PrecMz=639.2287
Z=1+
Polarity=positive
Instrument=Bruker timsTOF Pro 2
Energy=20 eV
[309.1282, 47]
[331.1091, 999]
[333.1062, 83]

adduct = [2M+Na]+
formula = C15H20N2O3S
